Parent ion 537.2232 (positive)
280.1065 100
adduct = [2M+Na]+
formula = C14H15N3O2
fragments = 280.1065 C14H15N3NaO2+
instrument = Bruker timsTOF Pro 2
collision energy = 20 eV
ccs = 239.7
